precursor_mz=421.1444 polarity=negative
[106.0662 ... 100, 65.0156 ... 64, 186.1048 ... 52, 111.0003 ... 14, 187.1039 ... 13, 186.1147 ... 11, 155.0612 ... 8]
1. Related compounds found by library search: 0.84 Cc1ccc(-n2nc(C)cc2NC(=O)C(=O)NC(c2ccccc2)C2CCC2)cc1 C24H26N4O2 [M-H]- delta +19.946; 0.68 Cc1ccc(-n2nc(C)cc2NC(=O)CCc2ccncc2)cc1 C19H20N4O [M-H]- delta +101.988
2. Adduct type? [M-H]-
3. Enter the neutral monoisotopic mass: 422.1510
4. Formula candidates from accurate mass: C23H23ClN4O2 (+1.7 ppm), C21H27FN2O2S2 (+4.4 ppm), C16H19F5N6O2 (+6.4 ppm); 191 CHNOPSFCl formulas within 10 ppm
5. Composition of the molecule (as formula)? C23H23ClN4O2
6. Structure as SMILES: Cc1ccc(-n2nc(C)cc2NC(=O)C(=O)NC(c2ccc(Cl)cc2)C2CC2)cc1
7. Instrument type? Bruker timsTOF Pro 2
8. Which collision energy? 60 eV
9. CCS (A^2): 209.4
